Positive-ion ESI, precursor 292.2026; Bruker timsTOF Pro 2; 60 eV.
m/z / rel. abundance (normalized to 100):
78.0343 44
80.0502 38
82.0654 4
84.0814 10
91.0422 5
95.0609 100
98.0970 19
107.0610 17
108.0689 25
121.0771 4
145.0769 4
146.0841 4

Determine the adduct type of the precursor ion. [M+H]+. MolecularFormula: C16H25N3O2. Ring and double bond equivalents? 6. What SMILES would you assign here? CC1(C)CN(Cc2ccnc(N)c2)CC2(CCCOC2)O1.
